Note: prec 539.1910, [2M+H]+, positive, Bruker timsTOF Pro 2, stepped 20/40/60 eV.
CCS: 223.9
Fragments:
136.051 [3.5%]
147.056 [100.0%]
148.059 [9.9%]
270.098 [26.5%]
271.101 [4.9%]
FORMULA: C13H11N5O2
FRAGMENTS: 270.098 C13H12N5O2+; 147.056 C8H7N2O+; 136.051 C6H6N3O+
SMILES: O=C(NCc1ccc2[nH]c(=O)[nH]c2c1)c1cnccn1
